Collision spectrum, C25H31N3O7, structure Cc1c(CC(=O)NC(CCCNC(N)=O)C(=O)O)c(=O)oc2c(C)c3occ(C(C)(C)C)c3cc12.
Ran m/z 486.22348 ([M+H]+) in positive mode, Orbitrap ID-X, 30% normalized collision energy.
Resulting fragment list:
# TALL (above 30% of base peak)
311.12766 [C19H19O4+] 283.13279 [C18H19O3+]
# MEDIUM (5-30%)
70.06494 [C4H8N+]
# SHORT (below 5%)
310.14358 [C19H20NO3+] 113.07076 [C5H9N2O+]
